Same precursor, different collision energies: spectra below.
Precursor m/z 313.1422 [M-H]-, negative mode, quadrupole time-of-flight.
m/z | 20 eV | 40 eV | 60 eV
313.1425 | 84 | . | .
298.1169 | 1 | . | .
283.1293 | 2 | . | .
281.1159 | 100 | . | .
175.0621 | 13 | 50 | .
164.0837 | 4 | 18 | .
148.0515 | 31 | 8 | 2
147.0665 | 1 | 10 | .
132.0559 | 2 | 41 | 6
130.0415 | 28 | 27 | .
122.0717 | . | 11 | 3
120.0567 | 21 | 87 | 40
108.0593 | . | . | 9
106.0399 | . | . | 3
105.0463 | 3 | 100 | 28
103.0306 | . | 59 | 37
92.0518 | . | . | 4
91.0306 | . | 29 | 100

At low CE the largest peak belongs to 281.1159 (C14H13N6O-); by high CE, 91.0306 (C5H3N2-) is largest.
Formula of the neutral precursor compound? C15H18N6O2. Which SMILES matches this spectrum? COC1CC(c2nc(C)n[nH]2)N(C(=O)c2cc(C#N)cn2C)C1.
